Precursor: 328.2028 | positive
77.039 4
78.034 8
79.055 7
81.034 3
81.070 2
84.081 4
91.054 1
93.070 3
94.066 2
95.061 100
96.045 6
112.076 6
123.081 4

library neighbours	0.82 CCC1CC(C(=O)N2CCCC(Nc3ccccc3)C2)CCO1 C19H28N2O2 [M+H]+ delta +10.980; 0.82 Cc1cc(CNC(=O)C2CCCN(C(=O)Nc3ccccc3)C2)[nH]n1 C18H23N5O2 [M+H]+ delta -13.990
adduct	[M+H]+
formula	C19H25N3O2
fragments	95.061 C5H7N2+; 79.055 C6H7+; 78.034 C5H4N+
diagnostic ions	84.081 = tetrahydropyridinium (piperidine type)
groups	amide; pyridine; piperidine
smiles	O=C(Nc1ccncc1)C1CCN(C(=O)C2C3CCCCC32)CC1
instrument	Bruker timsTOF Pro 2
collision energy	60 eV
ccs	182.2
